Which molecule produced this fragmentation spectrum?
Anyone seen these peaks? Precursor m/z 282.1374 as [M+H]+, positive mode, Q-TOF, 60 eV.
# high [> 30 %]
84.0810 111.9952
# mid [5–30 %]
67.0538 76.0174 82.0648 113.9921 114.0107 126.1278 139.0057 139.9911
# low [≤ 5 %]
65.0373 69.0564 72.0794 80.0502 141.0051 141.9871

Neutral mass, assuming [M+H]+: 282.1374 - 1.0073 = 281.1301 Da.
Mass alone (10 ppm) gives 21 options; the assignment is C14H20ClN3O, error +2.3 ppm, RDBE 6.
Key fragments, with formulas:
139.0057 C6H4ClN2+, loss of C8H17NO
126.1278 C8H16N+, loss of C6H5ClN2O
111.9952 C5H3ClN+, loss of C9H18N2O
84.0810 C5H10N+, loss of C9H11ClN2O; tetrahydropyridinium (piperidine type)
82.0648 C5H8N+, loss of C9H13ClN2O
76.0174 C5H2N+, loss of C9H19ClN2O
67.0538 C5H7+, loss of C9H14ClN3O
Bond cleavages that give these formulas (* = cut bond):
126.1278 *C1CCN(C(C)C)CC1
111.9952 *c1cc(Cl)ccn1
82.0648 *C1CCN(*)CC1
76.0174 *c1ccnc(*)c1
Match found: C14H20ClN3O / CC(C)N1CCC(NC(=O)c2cc(Cl)ccn2)CC1
